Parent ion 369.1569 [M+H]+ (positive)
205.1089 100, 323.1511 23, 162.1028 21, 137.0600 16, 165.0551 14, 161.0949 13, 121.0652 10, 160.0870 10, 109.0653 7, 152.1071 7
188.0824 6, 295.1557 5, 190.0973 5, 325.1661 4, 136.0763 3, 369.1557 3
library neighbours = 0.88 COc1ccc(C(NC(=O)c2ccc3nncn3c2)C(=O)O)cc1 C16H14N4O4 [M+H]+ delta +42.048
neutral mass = 368.1485
formula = C19H20N4O4
groups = carboxylic acid; amide; methoxy; benzene ring; pyridine; pyrazole
smiles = COc1ccc(C(NC(=O)c2cc(C)nc3c2c(C)nn3C)C(=O)O)cc1
instrument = Bruker timsTOF Pro 2
collision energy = 40 eV
ccs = 195.0
